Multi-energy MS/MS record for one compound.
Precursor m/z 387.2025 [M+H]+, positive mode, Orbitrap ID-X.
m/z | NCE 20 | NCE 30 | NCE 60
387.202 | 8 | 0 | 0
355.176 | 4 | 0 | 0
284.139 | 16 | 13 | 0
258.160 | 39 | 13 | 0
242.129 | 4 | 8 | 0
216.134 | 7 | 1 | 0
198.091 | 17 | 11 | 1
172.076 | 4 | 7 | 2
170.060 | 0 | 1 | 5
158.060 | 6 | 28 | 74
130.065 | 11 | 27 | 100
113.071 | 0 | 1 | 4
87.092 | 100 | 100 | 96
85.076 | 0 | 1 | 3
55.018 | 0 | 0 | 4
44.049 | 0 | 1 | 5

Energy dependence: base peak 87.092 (C4H11N2+) at low CE -> 130.065 (C9H8N+) at high CE.
- Anyone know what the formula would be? C20H26N4O4
- In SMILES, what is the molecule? COC(=O)C(C)NC(=O)N1CCN(C(=O)CCc2c[nH]c3ccccc23)CC1
